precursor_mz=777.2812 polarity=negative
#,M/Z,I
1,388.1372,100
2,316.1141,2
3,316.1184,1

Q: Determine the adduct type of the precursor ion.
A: [2M-H]-
Q: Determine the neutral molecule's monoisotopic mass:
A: 389.1439
Q: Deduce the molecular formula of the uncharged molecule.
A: C21H21F2NO4
Q: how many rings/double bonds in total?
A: 11
Q: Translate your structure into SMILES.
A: O=C(O)CCN(C(=O)c1ccc(-c2ccc(F)cc2)cc1F)C1CCOCC1
Q: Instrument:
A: Bruker timsTOF Pro 2
Q: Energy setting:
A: 20 eV
Q: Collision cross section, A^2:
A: 268.7
